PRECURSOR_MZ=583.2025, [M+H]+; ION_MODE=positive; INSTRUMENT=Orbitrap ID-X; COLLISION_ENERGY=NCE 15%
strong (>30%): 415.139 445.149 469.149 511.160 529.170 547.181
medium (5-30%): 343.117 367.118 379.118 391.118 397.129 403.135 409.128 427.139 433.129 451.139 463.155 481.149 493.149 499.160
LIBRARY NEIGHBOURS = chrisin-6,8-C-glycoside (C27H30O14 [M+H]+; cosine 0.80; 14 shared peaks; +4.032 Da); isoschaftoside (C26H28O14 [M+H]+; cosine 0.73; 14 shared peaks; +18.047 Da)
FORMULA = C27H34O14
CLASS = Chalcones and dihydrochalcones
GROUPS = ketone, phenol, alcohol, benzene ring
SMILES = O=C(CCc1ccccc1)c1c(O)c(C2OC(CO)C(O)C(O)C2O)c(O)c(C2OC(CO)C(O)C(O)C2O)c1O
